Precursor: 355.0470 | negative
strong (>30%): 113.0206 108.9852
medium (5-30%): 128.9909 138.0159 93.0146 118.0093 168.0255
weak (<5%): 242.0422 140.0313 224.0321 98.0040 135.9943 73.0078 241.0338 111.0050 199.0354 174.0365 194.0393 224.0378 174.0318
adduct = [M-H]-
candidate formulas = C16H12ClF3N2O2 (+0.9 ppm), C12H13N4O7P (+5.9 ppm), C9H17ClF4N4S2 (+6.6 ppm), C11H18ClF4O4P (-6.9 ppm), C15H12N6OS2 (+8.1 ppm); 145 CHNOPSFCl formulas within 10 ppm
formula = C16H12ClF3N2O2
precursor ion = C16H11ClF3N2O2-
smiles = CNC(=O)C(NC(=O)c1ccc(Cl)cc1F)c1ccc(F)c(F)c1
instrument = Bruker timsTOF Pro 2
collision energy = 60 eV
ccs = 178.6
